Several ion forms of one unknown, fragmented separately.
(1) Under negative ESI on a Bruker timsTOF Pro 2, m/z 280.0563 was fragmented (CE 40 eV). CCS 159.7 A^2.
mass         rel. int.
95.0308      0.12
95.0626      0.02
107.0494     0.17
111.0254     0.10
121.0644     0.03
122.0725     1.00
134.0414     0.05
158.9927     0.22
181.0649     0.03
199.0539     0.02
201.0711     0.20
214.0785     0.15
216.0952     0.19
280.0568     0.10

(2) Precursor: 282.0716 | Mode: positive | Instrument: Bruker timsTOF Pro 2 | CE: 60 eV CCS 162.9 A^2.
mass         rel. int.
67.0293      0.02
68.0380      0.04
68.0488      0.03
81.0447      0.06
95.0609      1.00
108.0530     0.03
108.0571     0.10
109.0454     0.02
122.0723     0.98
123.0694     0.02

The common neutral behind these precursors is 281.0636 from 280.0563 as [M-H]-, 281.0643 from 282.0716 as [M+H]+.
formula	C12H12FN3O2S
fragments	from the [M-H]- precursor, 158.9927 C6H4FO2S-; 122.0725 C6H8N3-; 95.0308 C6H4F-
smiles	CCc1ncc(NS(=O)(=O)c2cccc(F)c2)cn1
